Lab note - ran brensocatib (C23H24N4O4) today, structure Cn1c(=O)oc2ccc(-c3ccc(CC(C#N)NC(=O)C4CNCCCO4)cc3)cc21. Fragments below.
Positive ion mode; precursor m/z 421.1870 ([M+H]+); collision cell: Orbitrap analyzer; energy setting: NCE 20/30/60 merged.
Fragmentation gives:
tall, 30-100%: 44.0493 [C2H6N+], 58.0649 [C3H8N+], 100.0753 [C5H10NO+], 421.1874 [C23H25N4O4+]. medium, 5-30%: 56.0493 [C3H6N+], 70.0649 [C4H8N+], 72.0442 [C3H6NO+], 128.0702 [C6H10NO2+]. short, 0-5%: 42.0337 [C2H4N+], 72.0806 [C4H10N+], 88.0753 [C4H10NO+], 267.1130 [C16H15N2O2+].
